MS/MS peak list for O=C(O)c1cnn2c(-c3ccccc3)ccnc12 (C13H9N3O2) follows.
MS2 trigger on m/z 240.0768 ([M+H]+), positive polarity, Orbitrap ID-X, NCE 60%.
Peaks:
{"peak_list": [[95.0492,9],[103.0543,20],[115.0543,34],[128.0496,18],[140.0496,100],[153.0449,10],[155.0606,7],[167.0607,39],[193.0638,8,"C12H7N3+"],[194.0716,8,"C12H8N3+"],[212.0822,27,"C12H10N3O+"],[240.0770,28,"C13H10N3O2+"]]}
